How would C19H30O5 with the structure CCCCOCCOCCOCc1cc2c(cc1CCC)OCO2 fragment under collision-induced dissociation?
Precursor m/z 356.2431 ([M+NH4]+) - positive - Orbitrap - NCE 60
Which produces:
m/z & relative abundance (%) \\
79.054 & 2 \\
91.054 & 35 \\
93.070 & 2 \\
117.070 & 11 \\
119.085 & 100 \\
129.070 & 6 \\
136.052 & 3 \\
147.080 & 43 \\
149.060 & 52 \\
177.091 & 18 \\
